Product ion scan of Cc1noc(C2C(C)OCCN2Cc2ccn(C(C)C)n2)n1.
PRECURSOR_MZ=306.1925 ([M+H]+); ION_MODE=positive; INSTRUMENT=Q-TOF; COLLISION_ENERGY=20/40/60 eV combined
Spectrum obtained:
mzs = [81.0449, 99.0681, 123.0921, 222.1606, 306.1914]
intensities = [914, 21, 809, 999, 24]
Collision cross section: 169.2
